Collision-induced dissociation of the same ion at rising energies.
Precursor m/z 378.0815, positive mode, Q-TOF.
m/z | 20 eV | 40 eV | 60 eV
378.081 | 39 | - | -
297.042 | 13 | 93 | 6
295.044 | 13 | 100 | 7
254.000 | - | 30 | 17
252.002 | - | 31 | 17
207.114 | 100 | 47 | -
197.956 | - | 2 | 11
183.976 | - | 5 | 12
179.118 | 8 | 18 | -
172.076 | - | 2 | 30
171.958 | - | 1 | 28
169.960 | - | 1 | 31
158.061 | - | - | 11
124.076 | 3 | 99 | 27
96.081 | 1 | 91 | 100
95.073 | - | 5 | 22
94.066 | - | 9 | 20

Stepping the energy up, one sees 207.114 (C11H15N2O2+) lose its lead to 96.081 (C6H10N+).
ADDUCT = [M+H]+
FRAGMENTS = 295.044 C13H16BrN2O+, 252.002 C11H11BrNO+, 207.114 C11H15N2O2+, 197.956 C7H5BrNO+, 183.976 C7H7BrN+, 179.118 C10H15N2O+, 172.076 C11H10NO+, 169.960 C6H5BrN+
FORMULA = C17H20BrN3O2
SMILES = C#CCNC(=O)CN1CCC(C(=O)Nc2ccc(Br)cc2)CC1
